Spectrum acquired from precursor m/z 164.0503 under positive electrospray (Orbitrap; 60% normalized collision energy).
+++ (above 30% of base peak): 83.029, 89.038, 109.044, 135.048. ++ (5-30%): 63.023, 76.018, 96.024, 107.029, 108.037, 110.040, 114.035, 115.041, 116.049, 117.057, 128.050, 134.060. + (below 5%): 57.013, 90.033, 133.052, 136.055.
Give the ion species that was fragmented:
[M+H-H2O]+
Write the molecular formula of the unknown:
C9H8FNO2
Structure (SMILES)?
O=C(O)C1(c2ccc(F)cn2)CC1
